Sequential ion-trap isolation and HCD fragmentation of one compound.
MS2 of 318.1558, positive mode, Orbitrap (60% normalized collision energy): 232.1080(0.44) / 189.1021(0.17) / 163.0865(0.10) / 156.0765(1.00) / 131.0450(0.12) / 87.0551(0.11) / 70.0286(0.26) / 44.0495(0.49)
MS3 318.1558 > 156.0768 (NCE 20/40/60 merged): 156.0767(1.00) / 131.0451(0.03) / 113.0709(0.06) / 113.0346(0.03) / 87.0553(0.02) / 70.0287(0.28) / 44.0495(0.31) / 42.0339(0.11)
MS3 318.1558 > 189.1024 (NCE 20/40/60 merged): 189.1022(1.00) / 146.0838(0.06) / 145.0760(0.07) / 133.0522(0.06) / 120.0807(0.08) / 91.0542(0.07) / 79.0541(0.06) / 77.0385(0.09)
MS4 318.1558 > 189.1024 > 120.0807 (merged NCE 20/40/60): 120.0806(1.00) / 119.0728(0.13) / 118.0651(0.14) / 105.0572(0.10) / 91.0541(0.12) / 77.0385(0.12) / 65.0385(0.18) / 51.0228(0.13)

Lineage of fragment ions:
C15H20N5O3+ -(C9H10N2O)-> C6H10N3O2+
C15H20N5O3+ -(C4H7N3O2)-> C11H13N2O+
adduct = [M+H]+
formula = C15H19N5O3
smiles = Cc1nn(CCNC(=O)N2CCNC2=O)c(C)c1-c1ccco1
